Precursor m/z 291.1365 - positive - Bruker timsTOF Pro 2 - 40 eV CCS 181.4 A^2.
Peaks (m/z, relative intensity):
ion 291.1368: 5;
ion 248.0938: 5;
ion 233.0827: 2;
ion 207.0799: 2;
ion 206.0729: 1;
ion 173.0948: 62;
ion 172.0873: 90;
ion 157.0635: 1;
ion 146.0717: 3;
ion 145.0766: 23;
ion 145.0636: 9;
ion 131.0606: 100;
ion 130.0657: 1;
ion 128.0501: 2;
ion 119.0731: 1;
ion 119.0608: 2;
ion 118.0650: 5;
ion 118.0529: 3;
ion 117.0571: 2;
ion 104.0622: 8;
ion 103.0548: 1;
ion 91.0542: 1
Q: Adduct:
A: [M+H]+
Q: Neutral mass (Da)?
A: 290.1280
Q: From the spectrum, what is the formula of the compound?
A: C16H14N6
Q: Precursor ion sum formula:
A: C16H15N6+
Q: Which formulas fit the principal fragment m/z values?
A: 248.0938 C14H10N5+; 173.0948 C10H11N3+; 172.0873 C10H10N3+; 145.0636 C8H7N3+; 131.0606 C8H7N2+; 118.0650 C8H8N+; 118.0529 C7H6N2+; 104.0622 C8H8+
Q: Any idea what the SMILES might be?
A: CC(Nc1ncccc1C#N)c1ccc(-n2cncn2)cc1
Q: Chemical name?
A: 2-({1-[4-(1H-1,2,4-triazol-1-yl)phenyl]ethyl}amino)pyridine-3-carbonitrile
